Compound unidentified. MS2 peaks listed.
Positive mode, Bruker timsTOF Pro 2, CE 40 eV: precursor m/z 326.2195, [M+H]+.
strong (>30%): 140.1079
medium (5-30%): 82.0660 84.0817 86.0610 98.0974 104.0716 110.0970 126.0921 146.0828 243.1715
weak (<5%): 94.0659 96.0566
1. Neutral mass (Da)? 325.2114
2. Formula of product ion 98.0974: C6H12N+
3. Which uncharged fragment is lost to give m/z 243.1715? C3H5N3
4. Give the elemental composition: C15H27N5O3
5. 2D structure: CN(C)C(=O)COCC1CN(Cc2cnnn2C)CC(C)(C)O1
